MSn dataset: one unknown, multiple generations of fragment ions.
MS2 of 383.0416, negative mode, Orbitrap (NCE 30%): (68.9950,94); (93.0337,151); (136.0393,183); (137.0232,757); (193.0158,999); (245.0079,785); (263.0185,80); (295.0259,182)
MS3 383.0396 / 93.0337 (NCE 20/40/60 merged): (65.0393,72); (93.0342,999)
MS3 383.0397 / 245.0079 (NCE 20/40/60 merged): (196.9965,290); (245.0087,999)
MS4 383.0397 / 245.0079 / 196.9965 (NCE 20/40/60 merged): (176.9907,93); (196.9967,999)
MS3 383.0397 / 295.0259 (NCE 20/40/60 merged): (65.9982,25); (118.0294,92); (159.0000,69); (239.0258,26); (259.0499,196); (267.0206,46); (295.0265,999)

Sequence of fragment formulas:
C17H11ClF3N2O3-, minus C11H6ClF3N2O2 gives C6H5O-
Adduct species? [M-H]-. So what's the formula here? C17H12ClF3N2O3. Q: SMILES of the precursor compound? C1C(c2ccc(Cl)cc2)=NN(C(=O)c2ccccc2O)C1(O)C(F)(F)F.
